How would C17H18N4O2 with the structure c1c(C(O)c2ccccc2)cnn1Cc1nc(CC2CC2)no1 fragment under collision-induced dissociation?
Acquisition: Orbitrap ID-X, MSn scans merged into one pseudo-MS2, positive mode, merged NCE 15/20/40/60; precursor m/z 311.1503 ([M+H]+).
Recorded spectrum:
293.1397 100 C17H17N4O+
157.0759 88 C10H9N2+
239.0927 46 C13H11N4O+
169.0760 43 C11H9N2+
187.0865 32 C11H11N2O+
55.0542 28 C4H7+
140.0494 23 C10H6N+
103.0541 13
